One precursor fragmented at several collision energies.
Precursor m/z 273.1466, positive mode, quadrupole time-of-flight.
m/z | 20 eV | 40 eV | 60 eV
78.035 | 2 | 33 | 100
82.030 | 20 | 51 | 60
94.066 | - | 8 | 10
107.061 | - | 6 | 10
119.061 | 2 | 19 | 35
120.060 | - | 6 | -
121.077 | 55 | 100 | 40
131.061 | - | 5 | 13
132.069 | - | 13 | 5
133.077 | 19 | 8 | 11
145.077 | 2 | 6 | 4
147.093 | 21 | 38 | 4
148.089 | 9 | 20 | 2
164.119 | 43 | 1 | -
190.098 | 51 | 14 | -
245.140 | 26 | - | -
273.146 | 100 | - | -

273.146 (C13H17N6O+) dominates at low energy and 78.035 (C5H4N+) at high energy.
Q: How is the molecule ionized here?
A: [M+H]+
Q: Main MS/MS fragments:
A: 190.098 C10H12N3O+; 164.119 C9H14N3+; 148.089 C8H10N3+; 147.093 C9H11N2+; 133.077 C8H9N2+; 132.069 C8H8N2+; 131.061 C8H7N2+; 121.077 C7H9N2+
Q: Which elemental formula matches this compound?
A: C13H16N6O
Q: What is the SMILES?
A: Cn1nncc1C(=O)N1CCN(c2ccccn2)CC1
Q: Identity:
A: 1-(1-methyl-1H-1,2,3-triazole-5-carbonyl)-4-(pyridin-2-yl)piperazine
